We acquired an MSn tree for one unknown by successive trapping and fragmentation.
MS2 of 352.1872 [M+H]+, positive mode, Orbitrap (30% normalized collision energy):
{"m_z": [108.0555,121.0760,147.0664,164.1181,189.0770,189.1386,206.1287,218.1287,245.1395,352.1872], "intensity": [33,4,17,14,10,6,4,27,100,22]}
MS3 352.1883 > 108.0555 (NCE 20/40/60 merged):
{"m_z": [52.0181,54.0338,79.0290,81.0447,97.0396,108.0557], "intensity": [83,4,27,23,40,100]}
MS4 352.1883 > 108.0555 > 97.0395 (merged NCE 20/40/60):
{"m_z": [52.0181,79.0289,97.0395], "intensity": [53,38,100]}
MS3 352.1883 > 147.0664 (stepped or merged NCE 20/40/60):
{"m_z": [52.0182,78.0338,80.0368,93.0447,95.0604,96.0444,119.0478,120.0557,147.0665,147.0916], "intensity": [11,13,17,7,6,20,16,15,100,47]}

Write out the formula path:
C18H22N7O+ -(C11H15N3O)-> C7H7N4+
{"formula": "C18H21N7O", "name": "3-({IMIDAZO[1,2-A]PYRAZIN-3-YL}AMINO)-1-[4-(PYRIDIN-2-YL)PIPERAZIN-1-YL]PROPAN-1-ONE", "smiles": "O=C(CCNc1cnc2cnccn12)N1CCN(c2ccccn2)CC1"}
